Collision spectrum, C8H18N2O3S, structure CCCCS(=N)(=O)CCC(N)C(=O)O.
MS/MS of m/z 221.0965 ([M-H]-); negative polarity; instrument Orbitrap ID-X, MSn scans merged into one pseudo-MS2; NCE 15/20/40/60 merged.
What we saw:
strong (>30%): 61.9703 [NOS-] 78.9730 120.0485 [C4H10NOS-]
medium (5-30%): 62.9783 [HNOS-] 63.9860 [H2NOS-] 77.9652 79.9571 [O3S-] 93.9603 221.0960 [C8H17N2O3S-]
weak (<5%): 47.9673 [OS-] 63.9621
